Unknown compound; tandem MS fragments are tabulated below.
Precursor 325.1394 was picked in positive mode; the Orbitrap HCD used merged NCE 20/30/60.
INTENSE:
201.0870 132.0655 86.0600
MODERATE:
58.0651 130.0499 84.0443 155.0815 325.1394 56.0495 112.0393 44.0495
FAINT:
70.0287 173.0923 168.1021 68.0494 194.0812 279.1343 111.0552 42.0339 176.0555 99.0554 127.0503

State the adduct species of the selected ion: [M+H]+
Identify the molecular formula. C15H20N2O6
SMILES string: COc1ccc(OCCNC(=O)N2CCOC(C(=O)O)C2)cc1
